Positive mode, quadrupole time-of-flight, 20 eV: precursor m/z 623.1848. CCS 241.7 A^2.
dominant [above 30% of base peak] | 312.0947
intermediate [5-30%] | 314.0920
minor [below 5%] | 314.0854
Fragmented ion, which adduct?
[2M+H]+
Molecular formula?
C12H17N5OS2
